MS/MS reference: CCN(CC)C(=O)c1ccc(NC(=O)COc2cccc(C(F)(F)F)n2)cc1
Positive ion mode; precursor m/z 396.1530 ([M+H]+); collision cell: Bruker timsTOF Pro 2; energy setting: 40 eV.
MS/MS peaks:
176.0322: 1.00, 128.0310: 0.49, 120.0448: 0.32, 132.0448: 0.16, 148.0372: 0.16, 146.0217: 0.10, 160.0400: 0.08, 205.1341: 0.08
